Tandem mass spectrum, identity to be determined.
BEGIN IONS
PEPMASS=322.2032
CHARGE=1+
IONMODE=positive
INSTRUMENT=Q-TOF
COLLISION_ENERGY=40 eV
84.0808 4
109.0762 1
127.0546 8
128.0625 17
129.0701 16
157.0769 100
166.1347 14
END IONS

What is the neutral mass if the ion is [M+H]+? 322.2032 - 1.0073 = 321.1959 Da.
There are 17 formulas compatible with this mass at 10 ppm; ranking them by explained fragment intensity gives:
C16H24FN5O -1.8 ppm, 100%
C19H23N5 +1.8 ppm, 100%
C16H27N5S -8.7 ppm, 100%
C18H28ClN3 -3.9 ppm, 33%
Coverage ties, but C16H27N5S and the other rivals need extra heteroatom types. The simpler C19H23N5 is right (+1.8 ppm; RDBE 11).
Peak-by-peak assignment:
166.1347 C9H16N3+, loss of C10H8N2
157.0769 C10H9N2+, loss of C9H15N3
84.0808 C5H10N+, loss of C14H14N4; tetrahydropyridinium (piperidine type)
On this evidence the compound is 4-(1-methyl-1H-pyrazol-5-yl)-1-[(5-phenyl-1H-pyrazol-3-yl)methyl]piperidine (C19H23N5), SMILES n1[nH]c(-c2ccccc2)cc1CN1CCC(c2ccnn2C)CC1.
